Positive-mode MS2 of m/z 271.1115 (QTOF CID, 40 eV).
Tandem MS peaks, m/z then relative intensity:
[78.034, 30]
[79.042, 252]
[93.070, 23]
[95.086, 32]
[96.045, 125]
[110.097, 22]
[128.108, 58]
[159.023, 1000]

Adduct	[M+H]+
Formula	C12H18N2O3S
Smiles	O=S(=O)(NC1CCC(CO)CC1)c1cccnc1
